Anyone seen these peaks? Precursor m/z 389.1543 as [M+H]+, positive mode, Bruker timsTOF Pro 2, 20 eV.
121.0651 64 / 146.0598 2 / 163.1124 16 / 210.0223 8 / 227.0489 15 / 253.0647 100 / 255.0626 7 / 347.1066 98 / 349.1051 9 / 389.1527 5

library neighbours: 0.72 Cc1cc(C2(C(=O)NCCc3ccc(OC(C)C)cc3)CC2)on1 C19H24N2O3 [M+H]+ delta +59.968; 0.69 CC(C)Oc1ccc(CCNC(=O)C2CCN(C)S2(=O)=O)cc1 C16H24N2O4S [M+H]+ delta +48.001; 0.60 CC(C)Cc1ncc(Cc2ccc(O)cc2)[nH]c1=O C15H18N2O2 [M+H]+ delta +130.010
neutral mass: 388.1457
formula: C20H24N2O4S
fragments: 347.1066 C17H19N2O4S+; 210.0223 C9H8NO3S+; 163.1124 C11H15O+; 121.0651 C8H9O+
rdbe: 10
smiles: CC(C)Oc1ccc(C(C)NS(=O)(=O)c2ccc3c(c2)C(=O)NCC3)cc1
name: 1-oxo-N-{1-[4-(propan-2-yloxy)phenyl]ethyl}-1,2,3,4-tetrahydroisoquinoline-7-sulfonamide
